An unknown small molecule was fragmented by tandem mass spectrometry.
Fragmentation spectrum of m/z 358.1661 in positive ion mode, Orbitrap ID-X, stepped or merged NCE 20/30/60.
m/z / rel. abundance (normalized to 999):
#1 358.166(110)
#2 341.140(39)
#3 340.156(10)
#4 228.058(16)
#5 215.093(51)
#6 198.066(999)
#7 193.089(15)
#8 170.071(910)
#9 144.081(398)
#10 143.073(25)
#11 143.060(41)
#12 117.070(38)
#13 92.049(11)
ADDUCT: [M+H]+
FORMULA: C21H19N5O
SMILES: O=C(NCCc1c[nH]c2ccccc12)c1cccc(Nc2ncccn2)c1
